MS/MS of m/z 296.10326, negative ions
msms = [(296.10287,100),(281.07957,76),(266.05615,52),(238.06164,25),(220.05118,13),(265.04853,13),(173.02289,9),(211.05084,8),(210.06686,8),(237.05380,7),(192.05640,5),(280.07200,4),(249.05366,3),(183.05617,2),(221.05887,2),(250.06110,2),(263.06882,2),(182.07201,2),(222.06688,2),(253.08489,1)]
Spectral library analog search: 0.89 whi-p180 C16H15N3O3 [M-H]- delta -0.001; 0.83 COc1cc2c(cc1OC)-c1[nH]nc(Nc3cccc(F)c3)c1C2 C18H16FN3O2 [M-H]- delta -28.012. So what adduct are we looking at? [M-H]-. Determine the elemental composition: C16H15N3O3. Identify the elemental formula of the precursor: C16H14N3O3-. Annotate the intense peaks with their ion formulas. 281.07957 C15H11N3O3-; 266.05615 C14H8N3O3-; 238.06164 C13H8N3O2-. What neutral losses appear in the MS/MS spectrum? CH3 (a methyl radical) to 281.07957. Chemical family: Organoheterocyclic compounds > Diazanaphthalenes > Benzodiazines. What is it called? JANEX-1. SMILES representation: COc1cc2ncnc(Nc3ccc(O)cc3)c2cc1OC. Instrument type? Orbitrap ID-X. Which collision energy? NCE 20/30/60 merged.
